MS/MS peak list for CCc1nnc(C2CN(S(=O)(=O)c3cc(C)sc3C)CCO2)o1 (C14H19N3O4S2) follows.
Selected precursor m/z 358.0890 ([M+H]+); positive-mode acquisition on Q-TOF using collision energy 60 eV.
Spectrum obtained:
65.0387 [12%]
67.0545 [40%]
70.9953 [17%]
77.0387 [48%]
78.0463 [30%]
82.9951 [3%]
85.0107 [8%]
90.9675 [3%]
97.0110 [9%] "C5H5S+"
97.0403 [3%] "C4H5N2O+"
98.0186 [5%] "C5H6S+"
99.0268 [11%] "C5H7S+"
99.0558 [8%] "C4H7N2O+"
111.0268 [100%] "C6H7S+"
113.0225 [4%]
117.0009 [3%]
125.0715 [8%] "C6H9N2O+"
127.0220 [42%]
129.0173 [4%]
152.0819 [7%] "C7H10N3O+"
CCS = 178.1
